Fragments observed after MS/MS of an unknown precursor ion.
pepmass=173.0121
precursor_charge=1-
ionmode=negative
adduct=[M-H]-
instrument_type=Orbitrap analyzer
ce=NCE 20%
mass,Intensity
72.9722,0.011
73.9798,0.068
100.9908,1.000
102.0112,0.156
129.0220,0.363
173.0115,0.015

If [M-H]- is correct, the neutral compound is 173.0121 + 1.0073 = 174.0194 Da.
Of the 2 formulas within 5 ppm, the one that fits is C6H7ClN2O2 (-1.3 ppm, RDBE 4).
Product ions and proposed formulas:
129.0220 C5H6ClN2-, loss of carbon dioxide (CO2)
100.9908 C3H2ClN2-, loss of C3H4O2
Assigned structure CCn1ncc(Cl)c1C(=O)O; molecular formula C6H7ClN2O2.
